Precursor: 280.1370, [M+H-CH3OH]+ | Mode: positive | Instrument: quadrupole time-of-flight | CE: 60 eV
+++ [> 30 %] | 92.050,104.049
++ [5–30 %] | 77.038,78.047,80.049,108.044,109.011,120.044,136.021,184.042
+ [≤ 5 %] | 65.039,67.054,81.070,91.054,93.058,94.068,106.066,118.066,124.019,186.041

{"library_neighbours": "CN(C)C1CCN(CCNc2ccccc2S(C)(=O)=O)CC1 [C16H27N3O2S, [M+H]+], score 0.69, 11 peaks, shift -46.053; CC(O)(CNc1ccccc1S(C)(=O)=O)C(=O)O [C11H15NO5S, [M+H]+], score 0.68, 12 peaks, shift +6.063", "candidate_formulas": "C16H25NO3S (+1.4 ppm), C13H26FNO4S (-2.3 ppm), C14H24F3NOS (+9.2 ppm); 25 CHNOPSFCl formulas within 10 ppm", "formula": "C16H25NO3S", "rdbe": "5", "smiles": "CS(=O)(=O)c1ccccc1NCC1(CCOC)CCCC1"}
